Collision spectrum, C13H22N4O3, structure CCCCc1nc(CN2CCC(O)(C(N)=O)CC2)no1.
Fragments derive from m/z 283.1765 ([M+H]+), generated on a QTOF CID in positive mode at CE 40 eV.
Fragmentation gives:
mz,intensity
157.098,100
112.076,97
110.061,29
98.061,14
139.087,7
94.066,5
122.061,4
84.045,3
87.056,2
127.087,2
83.050,2
